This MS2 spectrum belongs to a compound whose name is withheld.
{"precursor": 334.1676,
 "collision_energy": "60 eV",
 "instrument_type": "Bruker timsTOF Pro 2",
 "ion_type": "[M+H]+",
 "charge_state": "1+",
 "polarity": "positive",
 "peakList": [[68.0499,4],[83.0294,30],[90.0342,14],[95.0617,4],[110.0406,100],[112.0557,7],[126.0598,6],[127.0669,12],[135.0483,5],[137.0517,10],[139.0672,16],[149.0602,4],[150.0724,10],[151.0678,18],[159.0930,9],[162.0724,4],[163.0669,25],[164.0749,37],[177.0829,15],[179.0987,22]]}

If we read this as [M+H]+, the neutral should be 334.1676 - 1.0073 = 333.1603 Da.
The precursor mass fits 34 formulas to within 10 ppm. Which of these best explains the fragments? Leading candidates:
C16H20FN5O2 +0.7 ppm, 100%
C13H21F2N5O3 -2.8 ppm, 87%
C14H19F4N5 +8.0 ppm, 99%
C16H25F2NO2S +8.8 ppm, 92%
Formula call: C16H20FN5O2 | +0.7 ppm | RDBE 9
Fragment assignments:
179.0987 C10H12FN2+, loss of C6H9N3O2
164.0749 C9H9FN2+, loss of C7H12N3O2
163.0669 C9H8FN2+, loss of C7H13N3O2
151.0678 C8H8FN2+, loss of C8H13N3O2
110.0406 C6H5FN+, loss of C10H16N4O2
Suggested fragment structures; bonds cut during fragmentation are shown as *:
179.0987 *CCC(C*)Nc1ncc(C)cc1F
110.0406 *c1ncc(C)cc1F
The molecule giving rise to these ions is Cc1cnc(NC2CCN(c3cc(=O)n(C)c(=O)n3C)C2)c(F)c1 (C16H20FN5O2).
